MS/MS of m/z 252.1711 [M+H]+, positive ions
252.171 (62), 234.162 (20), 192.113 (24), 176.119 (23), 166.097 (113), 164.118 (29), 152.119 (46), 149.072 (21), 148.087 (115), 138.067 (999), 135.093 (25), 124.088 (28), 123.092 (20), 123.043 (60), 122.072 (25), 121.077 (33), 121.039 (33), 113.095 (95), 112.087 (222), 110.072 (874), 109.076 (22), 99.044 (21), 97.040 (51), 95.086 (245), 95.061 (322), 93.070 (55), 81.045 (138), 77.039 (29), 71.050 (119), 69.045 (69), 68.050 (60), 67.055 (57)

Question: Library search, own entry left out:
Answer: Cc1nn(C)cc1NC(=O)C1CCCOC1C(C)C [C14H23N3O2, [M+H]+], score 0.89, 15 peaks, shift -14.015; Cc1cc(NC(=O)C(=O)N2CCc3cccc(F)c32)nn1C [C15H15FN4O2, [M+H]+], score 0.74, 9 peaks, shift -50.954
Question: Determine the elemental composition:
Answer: C13H21N3O2
Question: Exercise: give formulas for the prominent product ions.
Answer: 148.087 C8H10N3+, 138.067 C6H8N3O+, 112.087 C5H10N3+, 110.072 C5H8N3+, 95.086 C7H11+, 95.061 C5H7N2+, 81.045 C4H5N2+, 71.050 C4H7O+
Question: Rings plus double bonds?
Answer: 5
Question: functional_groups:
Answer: amide; pyrazole
Question: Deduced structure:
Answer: CCC1OCCCC1C(=O)Nc1cn(C)nc1C
Question: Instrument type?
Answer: Bruker timsTOF Pro 2
Question: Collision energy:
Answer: 40 eV
Question: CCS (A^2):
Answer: 162.5
